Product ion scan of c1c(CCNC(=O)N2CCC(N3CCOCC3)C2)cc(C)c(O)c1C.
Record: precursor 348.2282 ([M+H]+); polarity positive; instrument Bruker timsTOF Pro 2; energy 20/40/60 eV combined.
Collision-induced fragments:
{86.061, 2};
{100.076, 5};
{112.077, 4};
{129.103, 13};
{140.108, 5};
{149.097, 8};
{155.082, 26};
{157.134, 14};
{183.113, 22};
{348.229, 100}
